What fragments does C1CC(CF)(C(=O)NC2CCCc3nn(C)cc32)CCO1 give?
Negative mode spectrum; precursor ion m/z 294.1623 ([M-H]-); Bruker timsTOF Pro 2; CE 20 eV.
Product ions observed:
big peaks, over 30%: 274.1561. mid-size peaks, 5 to 30%: 111.0451	140.0722	294.1623. small peaks, up to 5%: 162.1044	194.0946.
